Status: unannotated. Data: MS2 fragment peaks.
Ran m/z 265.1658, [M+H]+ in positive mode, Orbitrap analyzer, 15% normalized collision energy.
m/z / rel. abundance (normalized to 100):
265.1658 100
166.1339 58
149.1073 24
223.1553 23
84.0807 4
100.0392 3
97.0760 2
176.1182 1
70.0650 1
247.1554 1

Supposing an [M+H]+ ion, M works out to 265.1658 - 1.0073 = 264.1585 Da.
Candidate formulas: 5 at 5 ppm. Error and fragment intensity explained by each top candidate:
C13H20N4O2 -0.4 ppm, 100%
C13H28OS2 +1.4 ppm, 20%
C8H21ClN8 +2.9 ppm, 26%
C12H24O6 +4.7 ppm, 0%
C10H21FN4O3 -4.7 ppm, 10%
Under C13H20N4O2, m/z 166.1339 reads as C9H16N3+; under C8H21ClN8 it has no valid formula.
Chosen: C13H20N4O2. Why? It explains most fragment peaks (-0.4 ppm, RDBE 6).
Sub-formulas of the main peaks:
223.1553 C11H19N4O+, loss of ketene (C2H2O)
166.1339 C9H16N3+, loss of C4H5NO2
149.1073 C9H13N2+, loss of C4H8N2O2
100.0392 C4H6NO2+, loss of C9H15N3
84.0807 C5H10N+, loss of C8H11N3O2; tetrahydropyridinium (piperidine type)
Assign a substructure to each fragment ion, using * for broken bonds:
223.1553 *NCC(=O)N1CCCCC1c1ccnn1C
166.1339 *N1CCCCC1c1ccnn1C
149.1073 *CCCCC(*)c1ccnn1C
100.0392 *C(=O)CNC(C)=O
Output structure CC(=O)NCC(=O)N1CCCCC1c1ccnn1C, formula C13H20N4O2.
